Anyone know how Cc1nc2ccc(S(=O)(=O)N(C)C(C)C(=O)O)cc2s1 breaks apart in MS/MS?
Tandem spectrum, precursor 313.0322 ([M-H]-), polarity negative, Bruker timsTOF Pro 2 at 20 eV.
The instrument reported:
peak_mz | relative abundance
:--- | :---
313.032 | 197
241.011 | 299
211.985 | 999
148.023 | 126
Collision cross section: 170.8
